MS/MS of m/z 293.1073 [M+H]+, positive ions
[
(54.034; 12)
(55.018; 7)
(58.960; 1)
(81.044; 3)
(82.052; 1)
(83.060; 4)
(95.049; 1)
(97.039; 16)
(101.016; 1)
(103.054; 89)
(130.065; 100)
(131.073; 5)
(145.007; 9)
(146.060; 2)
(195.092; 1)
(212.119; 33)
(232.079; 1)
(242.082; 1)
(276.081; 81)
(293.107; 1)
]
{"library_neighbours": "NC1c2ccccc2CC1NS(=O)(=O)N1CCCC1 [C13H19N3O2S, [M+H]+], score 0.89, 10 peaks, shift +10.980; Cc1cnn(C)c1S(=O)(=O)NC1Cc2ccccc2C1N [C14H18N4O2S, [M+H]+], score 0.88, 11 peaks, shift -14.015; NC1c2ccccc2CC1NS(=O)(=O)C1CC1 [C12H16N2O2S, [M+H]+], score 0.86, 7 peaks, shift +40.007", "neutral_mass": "292.0994", "formula": "C13H16N4O2S", "fragments": "276.081 C13H14N3O2S+, 145.007 C4H5N2O2S+, 130.065 C9H8N+, 103.054 C8H7+, 54.034 C3H4N+", "smiles": "Cn1nccc1S(=O)(=O)NC1Cc2ccccc2C1N", "instrument": "Orbitrap ID-X", "collision_energy": "NCE 15/20/60 merged"}
